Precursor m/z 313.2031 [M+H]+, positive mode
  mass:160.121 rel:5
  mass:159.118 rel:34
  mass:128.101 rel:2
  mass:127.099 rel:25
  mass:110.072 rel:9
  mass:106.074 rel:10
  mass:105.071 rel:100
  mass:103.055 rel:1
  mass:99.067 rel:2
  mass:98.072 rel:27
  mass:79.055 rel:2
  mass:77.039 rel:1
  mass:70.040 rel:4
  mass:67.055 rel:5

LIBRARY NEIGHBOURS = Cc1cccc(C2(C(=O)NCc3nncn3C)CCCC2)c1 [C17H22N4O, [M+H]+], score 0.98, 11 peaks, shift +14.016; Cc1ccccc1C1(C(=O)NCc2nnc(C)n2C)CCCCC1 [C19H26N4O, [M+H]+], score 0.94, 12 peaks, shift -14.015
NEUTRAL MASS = 312.1950
FORMULA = C18H24N4O
SMILES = CCn1cnnc1CNC(=O)C1(c2cccc(C)c2)CCCC1
NAME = N-[(4-ethyl-4H-1,2,4-triazol-3-yl)methyl]-1-(3-methylphenyl)cyclopentane-1-carboxamide
INSTRUMENT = Bruker timsTOF Pro 2
COLLISION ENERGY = 40 eV
CCS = 177.9
